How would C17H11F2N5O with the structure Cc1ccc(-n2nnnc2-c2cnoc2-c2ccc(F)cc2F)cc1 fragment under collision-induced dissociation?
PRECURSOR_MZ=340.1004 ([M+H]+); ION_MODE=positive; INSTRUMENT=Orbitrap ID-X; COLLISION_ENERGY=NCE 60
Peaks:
(79.0538,15) "C6H7+", (91.0538,19) "C7H7+", (118.0646,18), (141.0141,100), (141.0257,21), (145.0755,19), (170.0708,16), (173.0707,14)
